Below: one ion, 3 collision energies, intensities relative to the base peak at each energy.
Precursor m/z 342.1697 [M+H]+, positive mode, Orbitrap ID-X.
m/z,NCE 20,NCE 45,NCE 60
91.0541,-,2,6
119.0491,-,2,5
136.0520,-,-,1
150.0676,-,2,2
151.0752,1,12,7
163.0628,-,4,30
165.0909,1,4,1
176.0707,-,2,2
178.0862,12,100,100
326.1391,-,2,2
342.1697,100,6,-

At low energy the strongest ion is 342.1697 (C20H24NO4+), but at high energy 178.0862 (C10H12NO2+) outgrows it.
1. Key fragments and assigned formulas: 178.0862 C10H12NO2+; 163.0628 C9H9NO2+; 151.0752 C9H11O2+
2. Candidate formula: C20H23NO4
3. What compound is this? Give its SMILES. COc1cc2c(cc1O)CCN1Cc3c(ccc(OC)c3OC)CC21
4. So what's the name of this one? (+)-Corypalmine
